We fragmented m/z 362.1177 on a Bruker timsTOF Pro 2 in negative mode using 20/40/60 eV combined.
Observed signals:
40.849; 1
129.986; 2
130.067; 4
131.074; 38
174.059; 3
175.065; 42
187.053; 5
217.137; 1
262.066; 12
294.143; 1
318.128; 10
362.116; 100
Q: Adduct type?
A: [M-H]-
Q: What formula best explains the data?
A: C17H21N3O4S
Q: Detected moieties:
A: carboxylic acid; aniline nitrogen; sulfonamide; benzene ring; imidazole
Q: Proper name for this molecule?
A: 1-{[1-(2-methylpropyl)-1H-imidazol-4-yl]sulfonyl}-1,2,3,4-tetrahydroquinoline-6-carboxylic acid
Q: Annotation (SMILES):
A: CC(C)Cn1cnc(S(=O)(=O)N2CCCc3cc(C(=O)O)ccc32)c1
